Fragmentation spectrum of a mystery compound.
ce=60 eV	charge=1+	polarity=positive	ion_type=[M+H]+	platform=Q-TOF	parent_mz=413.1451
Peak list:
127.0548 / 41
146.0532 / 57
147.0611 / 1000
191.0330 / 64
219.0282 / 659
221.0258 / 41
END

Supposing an [M+H]+ ion, M works out to 413.1451 - 1.0073 = 412.1378 Da.
Mass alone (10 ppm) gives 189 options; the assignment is C21H21FN4O2S, error +2.2 ppm, RDBE 13.
Given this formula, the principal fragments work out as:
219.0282 C12H8FOS+, loss of C9H14N4O
191.0330 C11H8FS+, loss of C10H14N4O2
Final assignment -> 2-{4-[5-(4-fluorophenyl)-4-methylthiophene-2-carbonyl]piperazin-1-yl}-4-methoxypyrimidine, C21H21FN4O2S, C1CN(c2nccc(OC)n2)CCN1C(=O)c1cc(C)c(-c2ccc(F)cc2)s1
